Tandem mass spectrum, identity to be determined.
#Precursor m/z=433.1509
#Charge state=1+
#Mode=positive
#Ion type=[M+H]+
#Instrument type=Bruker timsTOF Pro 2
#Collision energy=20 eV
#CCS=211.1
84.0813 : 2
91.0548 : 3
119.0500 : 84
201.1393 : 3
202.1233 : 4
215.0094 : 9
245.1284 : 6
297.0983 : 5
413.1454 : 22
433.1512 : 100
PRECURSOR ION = C21H23F2N4O2S+
NEUTRAL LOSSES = FH (hydrogen fluoride) to 413.1454
DIAGNOSTIC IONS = 84.0813 = tetrahydropyridinium (piperidine type)
FORMULA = C21H22F2N4O2S
GROUPS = amide, benzene ring, piperidine, thiophene, pyrazole
SMILES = Cc1ccc(C(=O)N2CCC(NC(=O)c3cc4c(C(F)F)nn(C)c4s3)CC2)cc1
